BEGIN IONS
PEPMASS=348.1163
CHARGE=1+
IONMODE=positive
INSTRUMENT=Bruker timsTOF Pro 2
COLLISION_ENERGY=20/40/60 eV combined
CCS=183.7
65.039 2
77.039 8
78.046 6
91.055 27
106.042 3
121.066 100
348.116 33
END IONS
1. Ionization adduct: [M+H]+
2. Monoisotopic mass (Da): 347.1081
3. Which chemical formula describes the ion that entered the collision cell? C17H16F2N3O3+
4. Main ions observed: 77.039 C6H5+
5. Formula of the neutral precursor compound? C17H15F2N3O3
6. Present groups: methoxy, benzene ring
7. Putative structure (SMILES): COc1cccc(CNc2nnc(-c3cccc(OC(F)F)c3)o2)c1
